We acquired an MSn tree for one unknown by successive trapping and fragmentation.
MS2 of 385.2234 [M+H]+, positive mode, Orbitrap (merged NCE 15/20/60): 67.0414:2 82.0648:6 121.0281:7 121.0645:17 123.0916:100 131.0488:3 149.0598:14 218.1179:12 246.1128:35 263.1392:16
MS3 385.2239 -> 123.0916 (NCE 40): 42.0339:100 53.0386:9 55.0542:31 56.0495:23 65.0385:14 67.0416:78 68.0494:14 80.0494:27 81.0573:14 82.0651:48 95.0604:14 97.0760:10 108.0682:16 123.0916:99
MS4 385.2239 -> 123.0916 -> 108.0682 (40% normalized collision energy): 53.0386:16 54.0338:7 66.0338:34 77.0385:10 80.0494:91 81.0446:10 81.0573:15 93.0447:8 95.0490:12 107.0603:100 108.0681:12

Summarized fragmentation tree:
C21H29N4O3+ -(C14H18N2O3)-> C7H11N2+ -(CH3)-> C6H8N2+
{"formula": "C21H28N4O3", "smiles": "CCOc1ccccc1C(=O)N1CCCC1C(=O)NC(C)c1cn(C)nc1C"}
